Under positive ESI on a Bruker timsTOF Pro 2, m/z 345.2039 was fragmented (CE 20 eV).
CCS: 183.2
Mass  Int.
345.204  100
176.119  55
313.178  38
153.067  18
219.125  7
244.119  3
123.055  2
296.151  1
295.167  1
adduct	[M+H]+
formula	C17H24N6O2
smiles	COCc1nn(C)cc1C(=O)N1CCCC1c1ccc(N(C)C)nn1
